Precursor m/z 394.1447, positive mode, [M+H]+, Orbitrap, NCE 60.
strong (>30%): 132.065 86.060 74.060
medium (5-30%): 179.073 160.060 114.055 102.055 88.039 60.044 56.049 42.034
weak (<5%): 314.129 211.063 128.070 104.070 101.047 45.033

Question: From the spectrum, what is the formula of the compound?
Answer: C14H23N3O10
Question: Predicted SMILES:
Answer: O=C(O)CN(CCN(CC(=O)O)CC(=O)O)CCN(CC(=O)O)CC(=O)O
Question: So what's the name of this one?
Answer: Pentetic acid
